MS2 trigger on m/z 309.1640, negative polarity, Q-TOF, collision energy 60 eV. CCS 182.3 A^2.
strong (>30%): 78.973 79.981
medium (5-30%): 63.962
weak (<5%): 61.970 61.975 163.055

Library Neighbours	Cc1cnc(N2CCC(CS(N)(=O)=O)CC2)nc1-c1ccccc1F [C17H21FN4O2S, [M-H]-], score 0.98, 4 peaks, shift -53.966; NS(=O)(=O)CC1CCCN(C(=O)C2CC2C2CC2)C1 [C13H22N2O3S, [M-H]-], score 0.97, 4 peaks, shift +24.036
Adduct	[M-H]-
Formula	C16H26N2O2S
Smiles	CC(C)Cc1ccccc1CN1CCC(S(N)(=O)=O)CC1
Name	1-{[2-(2-methylpropyl)phenyl]methyl}piperidine-4-sulfonamide
